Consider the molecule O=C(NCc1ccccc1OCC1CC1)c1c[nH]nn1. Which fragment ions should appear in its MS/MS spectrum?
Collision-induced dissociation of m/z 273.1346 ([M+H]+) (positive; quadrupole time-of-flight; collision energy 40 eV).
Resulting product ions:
[77.039,17]
[79.055,21]
[91.055,36]
[96.020,28]
[103.056,4]
[105.071,14]
[107.050,100]
[113.046,4]
[119.050,24]
[131.051,4]
[133.065,11]
[146.074,3]
